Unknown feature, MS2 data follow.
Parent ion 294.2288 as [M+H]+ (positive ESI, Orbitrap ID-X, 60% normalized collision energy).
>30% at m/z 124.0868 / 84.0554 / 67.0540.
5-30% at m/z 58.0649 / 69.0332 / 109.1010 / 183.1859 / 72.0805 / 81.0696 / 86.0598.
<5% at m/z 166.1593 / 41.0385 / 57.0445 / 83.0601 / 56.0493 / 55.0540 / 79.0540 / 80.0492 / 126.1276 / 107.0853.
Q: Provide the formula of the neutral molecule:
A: C15H27N5O
Q: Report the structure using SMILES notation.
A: CC(C)(C(=O)NCC1CCC(CN)CC1)n1ccc(N)n1
